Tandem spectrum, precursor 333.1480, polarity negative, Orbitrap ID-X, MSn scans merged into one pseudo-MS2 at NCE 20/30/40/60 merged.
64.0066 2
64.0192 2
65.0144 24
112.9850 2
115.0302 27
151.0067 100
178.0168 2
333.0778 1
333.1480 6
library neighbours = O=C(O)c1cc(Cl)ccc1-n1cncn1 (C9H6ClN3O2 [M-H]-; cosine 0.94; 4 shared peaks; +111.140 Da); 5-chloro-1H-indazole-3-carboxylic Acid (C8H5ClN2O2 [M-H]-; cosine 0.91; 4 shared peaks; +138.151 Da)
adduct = [M-H]-
formula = C17H23ClN4O
groups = amide, benzene ring, aryl chloride
name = 2-chloro-N-(1,1,3,3-tetramethylbutyl)-5-(4H-1,2,4-triazol-4-yl)benzamide
smiles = c1(Cl)ccc(-n2cnnc2)cc1C(=O)NC(C)(C)CC(C)(C)C
